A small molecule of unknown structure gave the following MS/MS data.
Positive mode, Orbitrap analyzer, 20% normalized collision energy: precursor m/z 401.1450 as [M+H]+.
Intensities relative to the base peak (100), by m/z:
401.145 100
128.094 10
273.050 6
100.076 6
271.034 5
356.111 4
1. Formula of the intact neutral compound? C22H25ClN2OS
2. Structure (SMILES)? OCCN1CCN(CCC=C2c3ccccc3Sc3ccc(Cl)cc32)CC1
3. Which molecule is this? Zuclopenthixol
